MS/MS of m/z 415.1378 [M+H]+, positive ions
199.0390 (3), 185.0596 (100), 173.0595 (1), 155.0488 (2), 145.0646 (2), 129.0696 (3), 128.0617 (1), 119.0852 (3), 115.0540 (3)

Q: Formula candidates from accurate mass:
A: C17H22F4O7 (+0.9 ppm), C20H28Cl2N2OS (+1.4 ppm), C22H22O8 (-2.3 ppm); 100 CHNOPSFCl formulas within 5 ppm
Q: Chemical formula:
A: C22H22O8
Q: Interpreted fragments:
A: 199.0390 C12H7O3+, 185.0596 C12H9O2+
Q: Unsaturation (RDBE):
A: 12
Q: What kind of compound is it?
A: Lignan lactones / Podophyllotoxins
Q: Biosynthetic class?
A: Shikimates and Phenylpropanoids; Lignans
Q: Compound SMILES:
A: OC1c2cc3c(cc2C(c2cc(OC)c(OC)c(OC)c2)C2C(=O)OCC12)OCO3
Q: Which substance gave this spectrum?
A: (-)-epipodophyllotoxin
Q: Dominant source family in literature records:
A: Berberidaceae
Q: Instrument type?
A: Orbitrap ID-X
Q: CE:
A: 60% (normalized)
